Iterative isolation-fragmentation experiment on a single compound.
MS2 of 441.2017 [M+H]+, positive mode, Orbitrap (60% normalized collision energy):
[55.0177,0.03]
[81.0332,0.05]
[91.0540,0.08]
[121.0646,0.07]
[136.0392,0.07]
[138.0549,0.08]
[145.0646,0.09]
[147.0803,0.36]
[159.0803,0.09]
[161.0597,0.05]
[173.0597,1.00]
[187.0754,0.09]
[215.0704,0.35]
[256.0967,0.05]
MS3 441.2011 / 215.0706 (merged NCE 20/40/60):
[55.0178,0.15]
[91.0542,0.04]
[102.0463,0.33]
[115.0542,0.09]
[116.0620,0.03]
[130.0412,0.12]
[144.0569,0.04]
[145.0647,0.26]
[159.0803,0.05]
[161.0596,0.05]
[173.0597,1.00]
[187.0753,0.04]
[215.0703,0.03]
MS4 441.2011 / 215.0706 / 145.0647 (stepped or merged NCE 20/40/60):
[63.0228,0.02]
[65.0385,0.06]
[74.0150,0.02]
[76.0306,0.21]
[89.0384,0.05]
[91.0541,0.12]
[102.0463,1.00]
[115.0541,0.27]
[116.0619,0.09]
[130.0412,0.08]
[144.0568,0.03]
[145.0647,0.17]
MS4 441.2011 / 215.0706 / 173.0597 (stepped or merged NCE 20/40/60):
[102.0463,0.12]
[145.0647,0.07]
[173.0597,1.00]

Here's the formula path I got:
C24H29N2O6+, minus C11H18N2O3 gives C13H11O3+, minus C3H2O2 gives C10H9O+
C24H29N2O6+, minus C11H18N2O3 gives C13H11O3+, minus C2H2O gives C11H9O2+
Question: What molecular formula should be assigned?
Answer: C24H28N2O6
Question: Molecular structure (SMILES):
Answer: N1(c2ccc3c(c2)OCO3)C(=O)CCC(C(=O)NCCCOC)C1c1ccc(OC)cc1
Question: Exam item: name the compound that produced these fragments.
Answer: 1-(2H-1,3-BENZODIOXOL-5-YL)-2-(4-METHOXYPHENYL)-N-(3-METHOXYPROPYL)-6-OXOPIPERIDINE-3-CARBOXAMIDE
